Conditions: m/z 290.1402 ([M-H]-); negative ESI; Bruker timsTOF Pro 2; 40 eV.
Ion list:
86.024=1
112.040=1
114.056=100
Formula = C16H21NO4
Precursor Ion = C16H20NO4-
Smiles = C(=O)(Cc1ccccc1OC(C)C)N1CCCC1C(=O)O
